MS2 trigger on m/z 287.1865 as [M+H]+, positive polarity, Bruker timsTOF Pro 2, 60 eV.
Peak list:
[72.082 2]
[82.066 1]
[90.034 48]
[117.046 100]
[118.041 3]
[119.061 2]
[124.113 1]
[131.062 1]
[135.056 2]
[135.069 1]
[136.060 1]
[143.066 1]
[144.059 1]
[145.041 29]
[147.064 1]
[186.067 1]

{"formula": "C16H22N4O", "groups": "amide, tertiary amine, benzene ring, piperidine, pyrazole", "smiles": "CCN1CCCC(CNC(=O)c2cccc3[nH]ncc23)C1"}
